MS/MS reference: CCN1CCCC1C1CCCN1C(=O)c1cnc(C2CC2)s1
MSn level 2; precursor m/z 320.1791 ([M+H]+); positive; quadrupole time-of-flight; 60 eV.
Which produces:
S (30-100%): 124.0221 [C6H6NS+]
M (5-30%): 152.0171 [C7H6NOS+] 98.0969 [C6H12N+] 97.0110 80.0497 [C5H6N+] 79.0541 [C6H7+] 98.0063 [C4H4NS+] 126.0375 [C6H8NS+]
CCS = 178.7
